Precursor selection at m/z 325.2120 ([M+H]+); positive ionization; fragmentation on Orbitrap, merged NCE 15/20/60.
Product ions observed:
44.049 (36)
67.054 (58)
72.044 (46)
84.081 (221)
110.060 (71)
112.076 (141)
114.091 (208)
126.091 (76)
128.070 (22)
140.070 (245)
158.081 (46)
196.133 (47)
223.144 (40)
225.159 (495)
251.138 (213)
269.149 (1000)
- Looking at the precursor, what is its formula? C17H29N2O4+
- NEUTRAL_LOSSES: C4H8 (butene) to 269.149; C5H8O2 (a Boc group, as isobutene + CO2) to 225.159
- Anything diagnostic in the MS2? 84.081 = tetrahydropyridinium (piperidine type)
- Formula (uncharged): C17H28N2O4
- Functional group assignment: amide; carbamate; piperidine; pyrrolidine
- Please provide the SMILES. CC(C)(C)OC(=O)N1CCCC(C(=O)N2CC3COCC3C2)C1
